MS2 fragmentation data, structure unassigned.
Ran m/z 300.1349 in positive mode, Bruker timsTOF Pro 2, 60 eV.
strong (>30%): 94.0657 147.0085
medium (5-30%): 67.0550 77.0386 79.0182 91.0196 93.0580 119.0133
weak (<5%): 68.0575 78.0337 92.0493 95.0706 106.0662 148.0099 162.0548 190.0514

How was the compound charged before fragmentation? [M+H]+
Molecule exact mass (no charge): 299.1270
Which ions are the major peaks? 147.0085 C8H3O3+; 119.0133 C7H3O2+; 94.0657 C6H8N+; 93.0580 C6H7N+; 77.0386 C6H5+
Annotation, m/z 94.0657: C6H8N+
Elemental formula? C16H17N3O3
Note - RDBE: 10
Assigned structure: c1cc[nH]c1CCNC(=O)c1ccc2c(c1)C(=O)NCCO2
